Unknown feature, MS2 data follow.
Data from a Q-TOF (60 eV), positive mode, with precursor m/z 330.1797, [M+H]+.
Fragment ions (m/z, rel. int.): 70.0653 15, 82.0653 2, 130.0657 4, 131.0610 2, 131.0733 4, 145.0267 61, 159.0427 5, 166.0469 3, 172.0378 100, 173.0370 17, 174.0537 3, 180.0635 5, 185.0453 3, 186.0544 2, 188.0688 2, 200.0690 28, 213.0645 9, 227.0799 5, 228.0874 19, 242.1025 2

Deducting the [M+H]+ adduct from the precursor gives 330.1797 - 1.0073 = 329.1724 Da.
Accurate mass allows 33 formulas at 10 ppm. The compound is C16H22F3N3O (+2.8 ppm, 6 rings plus double bonds).
Assign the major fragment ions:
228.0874 C11H11F3N2+, loss of C5H12NO
213.0645 C10H8F3N2+, loss of C6H15NO
200.0690 C10H9F3N+, loss of C6H14N2O
172.0378 C8H5F3N+, loss of C8H18N2O
159.0427 C8H6F3+, loss of C8H17N3O
145.0267 C7H4F3+, loss of C9H19N3O
70.0653 C4H8N+, loss of C12H15F3N2O
For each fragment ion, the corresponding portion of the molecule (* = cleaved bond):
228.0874 *N1CCN(c2cccc(C(F)(F)F)c2)CC1
145.0267 *c1cccc(C(F)(F)F)c1
Best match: N-ethyl-3-{4-[3-(trifluoromethyl)phenyl]piperazin-1-yl}propanamide (C16H22F3N3O), SMILES CCNC(=O)CCN1CCN(c2cccc(C(F)(F)F)c2)CC1
